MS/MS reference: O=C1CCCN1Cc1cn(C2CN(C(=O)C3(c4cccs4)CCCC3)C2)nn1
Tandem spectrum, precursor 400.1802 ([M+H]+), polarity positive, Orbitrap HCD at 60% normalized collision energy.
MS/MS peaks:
67.0539 0.27; 80.0492 0.04; 97.0104 0.53; 151.0576 1.00
